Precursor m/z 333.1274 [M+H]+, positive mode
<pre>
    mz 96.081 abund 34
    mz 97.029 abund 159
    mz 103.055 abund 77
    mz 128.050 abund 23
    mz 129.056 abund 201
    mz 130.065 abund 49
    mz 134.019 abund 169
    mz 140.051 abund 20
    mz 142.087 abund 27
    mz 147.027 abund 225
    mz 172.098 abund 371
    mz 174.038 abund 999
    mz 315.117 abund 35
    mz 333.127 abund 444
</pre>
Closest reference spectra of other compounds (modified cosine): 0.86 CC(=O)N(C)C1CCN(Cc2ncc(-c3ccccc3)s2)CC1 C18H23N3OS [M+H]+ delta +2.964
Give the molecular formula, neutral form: C17H20N2O3S
Product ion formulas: 315.117 C17H19N2O2S+; 174.038 C10H8NS+; 172.098 C8H14NO3+; 129.056 C6H9O3+; 97.029 C5H5O2+; 96.081 C6H10N+
Which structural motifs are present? carboxylic acid; methoxy; tertiary amine; benzene ring; pyrrolidine; thiazole
What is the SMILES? COCC1(C(=O)O)CCN(Cc2ncc(-c3ccccc3)s2)C1
Instrument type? Bruker timsTOF Pro 2
Energy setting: 20/40/60 eV combined
CCS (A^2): 180.7
